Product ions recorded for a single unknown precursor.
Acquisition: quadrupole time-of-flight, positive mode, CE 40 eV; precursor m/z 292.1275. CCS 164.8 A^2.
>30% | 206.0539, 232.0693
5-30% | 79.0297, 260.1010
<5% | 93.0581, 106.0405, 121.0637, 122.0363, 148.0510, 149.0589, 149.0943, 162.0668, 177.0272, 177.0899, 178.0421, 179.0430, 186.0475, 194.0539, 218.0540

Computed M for [M+H]+: 292.1275 - 1.0073 = 291.1202
Taking C12H16F3N3O2 from the 22 candidates at 10 ppm (+2.6 ppm error, RDBE 5).
Fragment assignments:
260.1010 C11H13F3N3O+, loss of methanol (CH4O)
232.0693 C9H9F3N3O+, loss of C3H8O
206.0539 C7H7F3N3O+, loss of C5H10O
106.0405 C5H4N3+, loss of C7H13F3O2
Give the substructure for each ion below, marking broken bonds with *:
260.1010 *C1CCN(c2ccc(OCC(F)(F)F)nn2)CC1
The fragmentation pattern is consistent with COC1CCN(c2ccc(OCC(F)(F)F)nn2)CC1, formula C12H16F3N3O2.
